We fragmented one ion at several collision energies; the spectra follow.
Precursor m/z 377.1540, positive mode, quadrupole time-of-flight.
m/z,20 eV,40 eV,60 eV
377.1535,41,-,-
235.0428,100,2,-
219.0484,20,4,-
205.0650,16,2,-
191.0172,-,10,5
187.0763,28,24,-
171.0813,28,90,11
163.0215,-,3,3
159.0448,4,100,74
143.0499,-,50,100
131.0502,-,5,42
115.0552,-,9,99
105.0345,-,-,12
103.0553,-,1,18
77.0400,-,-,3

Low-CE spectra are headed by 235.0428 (C12H11O3S+); high-CE spectra are headed by 143.0499 (C10H7O+).
Selected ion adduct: [M+H]+. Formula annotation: C19H24N2O4S. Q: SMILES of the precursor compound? CCOc1ccc(S(=O)(=O)NC2CCN(C(C)C)C2=O)c2ccccc12.
